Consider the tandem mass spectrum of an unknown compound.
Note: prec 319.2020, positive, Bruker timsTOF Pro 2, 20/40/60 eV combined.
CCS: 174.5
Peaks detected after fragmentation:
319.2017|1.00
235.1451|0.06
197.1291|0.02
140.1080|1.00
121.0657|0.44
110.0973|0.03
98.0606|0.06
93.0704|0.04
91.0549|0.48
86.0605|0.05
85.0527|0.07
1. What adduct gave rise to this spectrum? [M+H]+
2. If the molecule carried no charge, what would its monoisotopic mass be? 318.1943
3. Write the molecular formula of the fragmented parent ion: C18H27N2O3+
4. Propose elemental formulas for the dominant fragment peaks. 140.1080 C8H14NO+; 121.0657 C8H9O+; 98.0606 C5H8NO+; 91.0549 C7H7+; 85.0527 C4H7NO+
5. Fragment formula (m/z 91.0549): C7H7+
6. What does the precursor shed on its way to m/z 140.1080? C10H13NO2
7. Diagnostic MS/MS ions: 91.0549 = benzyl/tropylium
8. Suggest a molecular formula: C18H26N2O3
9. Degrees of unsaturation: 7
10. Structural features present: amide, methoxy, tertiary amine, benzene ring, morpholine
11. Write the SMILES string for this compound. C(=O)(CN1CCOCC1C1CC1)N(C)Cc1ccccc1OC
